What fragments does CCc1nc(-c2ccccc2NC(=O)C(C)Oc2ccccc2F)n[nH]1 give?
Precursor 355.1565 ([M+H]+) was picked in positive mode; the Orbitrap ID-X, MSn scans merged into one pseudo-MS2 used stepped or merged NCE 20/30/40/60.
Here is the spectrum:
43.029	12
65.039	12	C5H5+
71.060	53
75.023	36	C6H3+
91.054	31	C7H7+
104.049	16	C7H6N+
109.045	10	C7H6F+
111.060	8	C7H8F+
113.040	17	C6H6FO+
123.035	8
134.071	15
139.055	24	C8H8FO+
143.060	25	C9H7N2+
155.060	28	C10H7N2+
160.087	16	C9H10N3+
188.106	31
189.114	100	C10H13N4+
197.082	45	C11H9N4+
215.129	61	C12H15N4+
225.114	55	C13H13N4+
